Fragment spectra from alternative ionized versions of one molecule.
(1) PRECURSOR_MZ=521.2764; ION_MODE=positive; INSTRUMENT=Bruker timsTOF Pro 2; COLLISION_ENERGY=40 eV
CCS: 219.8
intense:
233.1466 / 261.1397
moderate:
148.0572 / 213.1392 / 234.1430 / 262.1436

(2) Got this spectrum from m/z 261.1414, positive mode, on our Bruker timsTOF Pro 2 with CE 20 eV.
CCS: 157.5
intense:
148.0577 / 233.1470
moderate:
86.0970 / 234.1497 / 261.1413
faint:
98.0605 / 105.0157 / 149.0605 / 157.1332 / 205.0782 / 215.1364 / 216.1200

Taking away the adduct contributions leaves 260.1346 from 521.2764 as [2M+H]+, 260.1341 from 261.1414 as [M+H]+.
Suggest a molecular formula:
C12H18F2N2O2
Which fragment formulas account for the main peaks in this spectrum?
from the [M+H]+ precursor, 233.1470 C11H19F2N2O+, 216.1200 C11H16F2NO+, 148.0577 C6H8F2NO+, 86.0970 C5H12N+
Molecular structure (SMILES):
CC(C)CC1C(=O)NCCN1C(=O)C1CC1(F)F
